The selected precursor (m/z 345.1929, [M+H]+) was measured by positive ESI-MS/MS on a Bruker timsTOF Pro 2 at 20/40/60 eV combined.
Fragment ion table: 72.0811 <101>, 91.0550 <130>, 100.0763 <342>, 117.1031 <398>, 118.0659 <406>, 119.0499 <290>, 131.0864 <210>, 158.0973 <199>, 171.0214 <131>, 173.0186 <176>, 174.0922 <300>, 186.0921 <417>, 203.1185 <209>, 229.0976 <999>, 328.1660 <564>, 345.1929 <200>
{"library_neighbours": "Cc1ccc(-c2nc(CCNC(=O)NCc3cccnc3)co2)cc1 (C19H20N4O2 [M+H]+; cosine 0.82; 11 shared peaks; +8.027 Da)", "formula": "C18H24N4O3", "fragments": "328.1660 C18H22N3O3+; 229.0976 C13H13N2O2+; 203.1185 C12H15N2O+; 186.0921 C12H12NO+; 174.0922 C11H12NO+; 118.0659 C8H8N+; 117.1031 C5H13N2O+; 100.0763 C5H10NO+", "smiles": "Cc1ccc(-c2nc(CCNC(=O)NCC(C)(C)C(N)=O)co2)cc1"}
